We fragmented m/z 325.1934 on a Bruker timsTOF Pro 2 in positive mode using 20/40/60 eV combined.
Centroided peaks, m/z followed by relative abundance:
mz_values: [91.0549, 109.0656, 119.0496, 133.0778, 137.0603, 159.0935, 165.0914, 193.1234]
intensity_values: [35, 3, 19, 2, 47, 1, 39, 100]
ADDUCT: [M+H]+
FORMULA: C17H25FN2O3
RDBE: 6
SMILES: CCOc1ccc(C(C)NC(=O)C2(F)CCNC2)cc1OCC
